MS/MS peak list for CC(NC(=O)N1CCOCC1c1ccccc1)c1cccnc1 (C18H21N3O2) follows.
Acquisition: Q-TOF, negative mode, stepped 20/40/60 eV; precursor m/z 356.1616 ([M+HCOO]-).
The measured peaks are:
small peaks [up to 5%]: 147.056 [C8H7N2O-]
mid-size peaks [5 to 30%]: 162.092 [C10H12NO-]
big peaks [over 30%]: 132.082 [C9H10N-] 310.158 [C18H20N3O2-]
CCS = 185.9
